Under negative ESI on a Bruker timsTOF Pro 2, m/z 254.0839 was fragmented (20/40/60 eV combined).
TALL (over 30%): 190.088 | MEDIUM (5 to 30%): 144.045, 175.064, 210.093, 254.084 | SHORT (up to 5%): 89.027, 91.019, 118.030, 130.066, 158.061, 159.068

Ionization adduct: [M-H]-. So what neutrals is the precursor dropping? CO2 (carbon dioxide) to 210.093. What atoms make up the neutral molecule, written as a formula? C12H14FNO4. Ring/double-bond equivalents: 6. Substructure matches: carboxylic acid, amide, methoxy, benzene ring, aryl fluoride. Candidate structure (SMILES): N(C(=O)C(CC)OC)c1ccc(C(=O)O)cc1F. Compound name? 3-fluoro-4-(2-methoxybutanamido)benzoic acid.
